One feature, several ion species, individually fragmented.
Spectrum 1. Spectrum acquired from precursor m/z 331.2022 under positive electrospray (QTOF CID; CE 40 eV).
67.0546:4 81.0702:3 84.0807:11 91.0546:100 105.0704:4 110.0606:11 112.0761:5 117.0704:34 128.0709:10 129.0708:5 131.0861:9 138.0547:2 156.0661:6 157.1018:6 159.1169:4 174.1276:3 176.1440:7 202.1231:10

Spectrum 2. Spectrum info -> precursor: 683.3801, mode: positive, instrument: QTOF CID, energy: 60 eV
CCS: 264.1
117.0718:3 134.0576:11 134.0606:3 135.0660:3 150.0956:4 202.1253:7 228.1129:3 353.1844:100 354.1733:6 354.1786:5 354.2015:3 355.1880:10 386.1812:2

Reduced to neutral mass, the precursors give 330.1949 from 331.2022 as [M+H]+; 330.1954 from 683.3801 as [2M+Na]+.
Molecular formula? C19H26N2O3. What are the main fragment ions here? from the [M+H]+ precursor, 202.1231 C13H16NO+; 117.0704 C9H9+; 110.0606 C6H8NO+; 91.0546 C7H7+; 84.0807 C5H10N+. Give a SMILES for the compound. O=C(O)C1CCN(C(=O)N2CCC(Cc3ccccc3)CC2)CC1.
